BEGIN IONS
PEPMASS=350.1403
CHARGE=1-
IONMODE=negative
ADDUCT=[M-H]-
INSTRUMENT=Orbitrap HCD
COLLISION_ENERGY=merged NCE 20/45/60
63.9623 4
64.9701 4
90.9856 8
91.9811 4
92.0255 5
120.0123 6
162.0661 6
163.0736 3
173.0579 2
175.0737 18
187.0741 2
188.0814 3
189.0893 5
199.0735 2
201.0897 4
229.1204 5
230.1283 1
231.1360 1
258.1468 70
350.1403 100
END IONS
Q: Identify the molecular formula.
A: C14H21N7O2S
Q: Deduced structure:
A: Cn1c(-c2ccn[nH]2)nnc1N1CCC(N2CCCS2(=O)=O)CC1
